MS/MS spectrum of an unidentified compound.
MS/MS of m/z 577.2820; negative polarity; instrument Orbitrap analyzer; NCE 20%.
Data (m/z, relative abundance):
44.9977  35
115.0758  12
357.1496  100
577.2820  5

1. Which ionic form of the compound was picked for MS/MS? [M+HCOO]-
2. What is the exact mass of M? 532.2836
3. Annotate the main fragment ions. 115.0758 C6H11O2-, 44.9977 CHO2-
4. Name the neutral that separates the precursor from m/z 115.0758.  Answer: C25H31FO7
5. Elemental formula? C30H41FO7
6. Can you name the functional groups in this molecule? ester, ketone, alcohol, steroid-type tetracycle
7. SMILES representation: CC(C)(C)CC(=O)OCC(=O)C12OC(C)(C)OC1CC1C3CCC4=CC(=O)C=CC4(C)C3(F)C(O)CC12C
8. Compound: Triamcinolone hexacetonide
